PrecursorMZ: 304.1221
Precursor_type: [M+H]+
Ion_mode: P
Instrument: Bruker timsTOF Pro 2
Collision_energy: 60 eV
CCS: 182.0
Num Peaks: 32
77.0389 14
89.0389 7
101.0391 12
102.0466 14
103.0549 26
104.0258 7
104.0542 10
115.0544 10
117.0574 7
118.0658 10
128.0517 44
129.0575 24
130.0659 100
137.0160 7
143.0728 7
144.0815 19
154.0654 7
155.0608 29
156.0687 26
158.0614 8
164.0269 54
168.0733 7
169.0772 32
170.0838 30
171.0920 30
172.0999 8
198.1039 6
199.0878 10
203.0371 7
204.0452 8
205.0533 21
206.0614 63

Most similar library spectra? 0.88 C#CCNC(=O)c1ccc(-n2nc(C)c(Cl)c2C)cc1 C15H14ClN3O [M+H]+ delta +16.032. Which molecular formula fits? C16H18ClN3O. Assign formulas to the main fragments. 170.0838 C11H10N2+; 130.0659 C9H8N+; 128.0517 C9H6N+. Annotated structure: n1(-c2ccc(C(=O)NCC3CC3)cc2)nc(C)c(Cl)c1C.
